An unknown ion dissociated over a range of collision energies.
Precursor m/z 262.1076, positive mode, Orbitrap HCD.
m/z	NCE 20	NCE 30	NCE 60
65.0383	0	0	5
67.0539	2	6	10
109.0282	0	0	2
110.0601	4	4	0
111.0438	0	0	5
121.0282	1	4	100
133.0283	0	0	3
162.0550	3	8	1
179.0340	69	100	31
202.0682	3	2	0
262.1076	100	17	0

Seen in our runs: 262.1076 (C14H16NO4+) tops the low-energy scan, 121.0282 (C7H5O2+) tops the high-energy scan.
The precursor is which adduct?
[M+H]+
Which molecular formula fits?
C14H15NO4
Translate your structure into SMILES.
O=C(O)COc1ccc(C(=O)N2CC=CCC2)cc1
